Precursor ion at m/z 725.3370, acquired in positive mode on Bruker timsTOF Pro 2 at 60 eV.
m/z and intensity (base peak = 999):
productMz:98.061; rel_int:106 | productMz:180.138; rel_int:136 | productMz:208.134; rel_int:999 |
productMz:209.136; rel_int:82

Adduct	[2M+H]+
Formula	C19H23FN2O4
Fragments	180.138 C11H18NO+, 98.061 C5H8NO+
Smiles	O=C(O)c1ccc(F)c(NC(=O)C2CCCCC2C(=O)N2CCCC2)c1
